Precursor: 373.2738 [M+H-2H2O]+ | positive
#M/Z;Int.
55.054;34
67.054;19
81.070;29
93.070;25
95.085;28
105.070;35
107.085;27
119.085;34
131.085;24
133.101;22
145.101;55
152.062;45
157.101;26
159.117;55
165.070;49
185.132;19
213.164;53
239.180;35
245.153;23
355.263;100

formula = C24H40O5
np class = Terpenoids; Steroids; Cholane steroids
smiles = CC(CCC(=O)O)C1CCC2C3C(O)CC4CC(O)CCC4(C)C3CC(O)C12C
reported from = Homo sapiens, Caenorhabditis elegans
instrument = Orbitrap ID-X, MSn scans merged into one pseudo-MS2
collision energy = merged NCE 20/30/40/60
